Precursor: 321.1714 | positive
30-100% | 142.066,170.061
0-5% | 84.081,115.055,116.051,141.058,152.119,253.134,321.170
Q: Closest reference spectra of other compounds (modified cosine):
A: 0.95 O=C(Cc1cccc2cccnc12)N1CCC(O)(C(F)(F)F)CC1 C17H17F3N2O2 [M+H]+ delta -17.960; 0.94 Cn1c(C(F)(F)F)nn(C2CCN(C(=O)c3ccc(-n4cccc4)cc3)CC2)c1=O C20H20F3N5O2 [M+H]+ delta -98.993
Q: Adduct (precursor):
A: [M+H]+
Q: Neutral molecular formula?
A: C19H20N4O
Q: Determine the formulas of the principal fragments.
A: 170.061 C11H8NO+; 152.119 C8H14N3+; 142.066 C10H8N+; 141.058 C10H7N+
Q: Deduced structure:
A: O=C(Cc1cccc2cccnc12)N1CCCC1Cn1cccn1
Q: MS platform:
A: Bruker timsTOF Pro 2
Q: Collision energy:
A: stepped 20/40/60 eV
Q: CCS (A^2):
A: 168.2
